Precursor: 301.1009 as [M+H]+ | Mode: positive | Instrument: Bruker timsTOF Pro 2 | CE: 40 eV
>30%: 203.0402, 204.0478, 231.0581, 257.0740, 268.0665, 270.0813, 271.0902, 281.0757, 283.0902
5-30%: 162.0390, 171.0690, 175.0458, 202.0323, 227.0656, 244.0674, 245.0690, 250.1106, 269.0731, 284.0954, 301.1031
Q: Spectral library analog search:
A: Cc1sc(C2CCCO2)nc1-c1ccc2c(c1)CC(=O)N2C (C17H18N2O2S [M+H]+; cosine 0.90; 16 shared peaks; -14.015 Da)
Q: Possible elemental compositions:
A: C16H16N2O2S (+1.2 ppm), C8H21ClN6S2 (-7.1 ppm), C7H15F2N6O3P (+8.3 ppm); 49 CHNOPSFCl formulas within 10 ppm
Q: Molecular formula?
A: C16H16N2O2S
Q: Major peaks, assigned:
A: 283.0902 C16H15N2OS+; 231.0581 C12H11N2OS+; 203.0402 C11H9NOS+
Q: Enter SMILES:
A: O=C1CCc2cc(-c3csc(C4CCCO4)n3)ccc2N1
Q: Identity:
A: 6-[2-(oxolan-2-yl)-1,3-thiazol-4-yl]-1,2,3,4-tetrahydroquinolin-2-one
